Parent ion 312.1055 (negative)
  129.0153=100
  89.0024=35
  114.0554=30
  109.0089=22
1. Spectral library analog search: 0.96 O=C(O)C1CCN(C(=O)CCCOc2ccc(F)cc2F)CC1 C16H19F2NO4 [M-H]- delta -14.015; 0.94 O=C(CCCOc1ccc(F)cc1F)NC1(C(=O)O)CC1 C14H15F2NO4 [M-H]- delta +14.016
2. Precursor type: [M-H]-
3. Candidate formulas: C15H17F2NO4 (+0.7 ppm), C18H19NO2S (-2.8 ppm), C9H21FN5O2PS (-3.1 ppm), C13H14F3N5O (-7.2 ppm), C13H16F5NO2 (+8.5 ppm); 40 CHNOPSFCl formulas within 10 ppm
4. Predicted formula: C15H17F2NO4
5. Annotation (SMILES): O=C(O)C1CCCN1C(=O)CCCOc1ccc(F)cc1F
6. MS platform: Bruker timsTOF Pro 2
7. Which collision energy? 60 eV
8. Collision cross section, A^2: 170.2
